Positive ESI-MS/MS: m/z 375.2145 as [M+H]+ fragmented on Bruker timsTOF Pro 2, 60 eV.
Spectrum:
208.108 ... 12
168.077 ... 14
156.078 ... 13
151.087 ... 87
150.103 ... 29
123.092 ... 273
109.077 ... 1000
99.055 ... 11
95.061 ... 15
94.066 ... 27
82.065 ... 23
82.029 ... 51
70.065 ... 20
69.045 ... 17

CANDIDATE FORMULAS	C18H26N6O3 (+1.6 ppm), C12H27N10O2P (+4.3 ppm), C10H31ClN10OS (-5.2 ppm), C16H25F3N6O (+8.1 ppm); 58 CHNOPSFCl formulas within 10 ppm
FORMULA	C18H26N6O3
PRECURSOR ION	C18H27N6O3+
FRAGMENTS	151.087 C8H11N2O+; 123.092 C7H11N2+; 109.077 C6H9N2+
DIAGNOSTIC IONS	70.065 = pyrrolinium (proline/pyrrolidine immonium)
SMILES	Cc1cc(CCC(=O)NC2CCN(c3cc(=O)n(C)c(=O)n3C)C2)nn1C
